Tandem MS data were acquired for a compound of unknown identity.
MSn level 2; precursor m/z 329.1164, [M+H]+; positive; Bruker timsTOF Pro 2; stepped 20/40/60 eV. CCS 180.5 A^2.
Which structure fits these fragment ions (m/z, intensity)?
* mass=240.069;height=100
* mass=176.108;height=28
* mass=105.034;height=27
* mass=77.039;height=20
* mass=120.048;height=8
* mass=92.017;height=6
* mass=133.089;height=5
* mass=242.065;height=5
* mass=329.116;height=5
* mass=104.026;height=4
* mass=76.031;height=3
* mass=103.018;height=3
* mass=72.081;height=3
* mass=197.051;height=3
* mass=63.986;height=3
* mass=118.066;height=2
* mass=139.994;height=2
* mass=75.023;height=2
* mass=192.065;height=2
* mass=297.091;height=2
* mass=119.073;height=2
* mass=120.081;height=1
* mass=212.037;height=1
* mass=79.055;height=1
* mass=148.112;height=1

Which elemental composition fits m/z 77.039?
C6H5+
What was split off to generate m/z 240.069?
C3H7NO2
Which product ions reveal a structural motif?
105.034 = benzoyl; 77.039 = phenyl
Which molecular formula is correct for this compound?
C14H20N2O5S
Key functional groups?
ester, amide, methoxy, sulfonamide, benzene ring
Give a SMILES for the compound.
CCN(CC)S(=O)(=O)c1ccc(C(=O)NCC(=O)OC)cc1
